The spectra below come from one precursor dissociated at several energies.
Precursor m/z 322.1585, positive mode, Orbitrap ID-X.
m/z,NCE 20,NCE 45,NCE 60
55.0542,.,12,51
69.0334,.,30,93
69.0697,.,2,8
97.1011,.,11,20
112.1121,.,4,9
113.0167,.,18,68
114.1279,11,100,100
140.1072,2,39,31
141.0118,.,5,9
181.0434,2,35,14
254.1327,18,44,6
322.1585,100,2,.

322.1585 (C16H24N3O2S+) dominates at low energy and 114.1279 (C7H16N+) at high energy.
{"adduct": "[M+H]+", "formula": "C16H23N3O2S", "smiles": "CCC1CCCCN1C(=O)Cc1csc(NC(=O)C2CC2)n1"}
